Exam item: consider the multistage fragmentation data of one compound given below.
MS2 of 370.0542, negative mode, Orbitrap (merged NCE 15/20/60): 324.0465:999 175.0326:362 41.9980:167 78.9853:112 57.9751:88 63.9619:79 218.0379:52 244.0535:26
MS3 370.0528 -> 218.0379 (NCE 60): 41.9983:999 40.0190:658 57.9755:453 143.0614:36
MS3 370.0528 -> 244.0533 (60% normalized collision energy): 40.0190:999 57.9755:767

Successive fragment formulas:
C14H16N3O5S2- -(C4H8O4S)-> C10H8N3OS-
C14H16N3O5S2- -(C2H6O4S)-> C12H10N3OS-
{"adduct": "[M+HCOO]-", "formula": "C13H15N3O3S2", "smiles": "CS(=O)(=O)CCNC(=O)Nc1cc(-c2ccccc2)ns1"}
